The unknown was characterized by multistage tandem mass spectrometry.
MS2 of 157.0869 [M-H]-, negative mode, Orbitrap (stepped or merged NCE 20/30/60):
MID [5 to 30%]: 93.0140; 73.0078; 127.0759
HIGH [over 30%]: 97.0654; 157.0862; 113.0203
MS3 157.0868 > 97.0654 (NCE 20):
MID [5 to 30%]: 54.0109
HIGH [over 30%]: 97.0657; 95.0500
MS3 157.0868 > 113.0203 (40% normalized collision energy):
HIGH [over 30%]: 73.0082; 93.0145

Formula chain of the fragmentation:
C8H13O3- -(C2H4O2)-> C6H9O-
{"formula": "C8H14O3", "smiles": "CC(C)CC1(C(=O)O)COC1"}
